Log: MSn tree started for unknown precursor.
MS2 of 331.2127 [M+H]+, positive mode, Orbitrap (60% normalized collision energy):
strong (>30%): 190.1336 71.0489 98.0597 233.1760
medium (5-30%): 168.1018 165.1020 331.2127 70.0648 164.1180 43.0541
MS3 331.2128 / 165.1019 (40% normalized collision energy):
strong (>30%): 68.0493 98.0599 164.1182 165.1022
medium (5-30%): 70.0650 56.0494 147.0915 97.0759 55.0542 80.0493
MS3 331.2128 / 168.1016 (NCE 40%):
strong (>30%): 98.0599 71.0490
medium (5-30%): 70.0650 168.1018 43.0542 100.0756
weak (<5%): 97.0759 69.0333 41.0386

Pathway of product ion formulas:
C18H27N4O2+, minus C9H14N2O gives C9H13N2O+
C18H27N4O2+, minus C9H13N3 gives C9H14NO2+
Suggest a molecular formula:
C18H26N4O2
Molecular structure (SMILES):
Cc1nc(C2CC2)nc(N2CCN(C(=O)C3CCCO3)CC2)c1C
Compound:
2-cyclopropyl-4,5-dimethyl-6-[4-(oxolane-2-carbonyl)piperazin-1-yl]pyrimidine
